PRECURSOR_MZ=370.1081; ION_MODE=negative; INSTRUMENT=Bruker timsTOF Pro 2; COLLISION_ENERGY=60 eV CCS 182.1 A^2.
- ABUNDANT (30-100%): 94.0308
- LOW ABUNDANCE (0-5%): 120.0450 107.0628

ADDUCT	[M-H]-
CANDIDATE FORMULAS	C15H21N3O6S (+0.7 ppm), C18H26ClNOS2 (+2.5 ppm), C10H16F3N7O5 (-3.0 ppm), C16H19F6NS (+3.1 ppm), C16H22FN3O2S2 (+4.4 ppm); 106 CHNOPSFCl formulas within 10 ppm
FORMULA	C15H21N3O6S
PRECURSOR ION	C15H20N3O6S-
SMILES	CS(=O)(=O)N1CCC(N(CC(=O)O)C(=O)COc2cccnc2)CC1
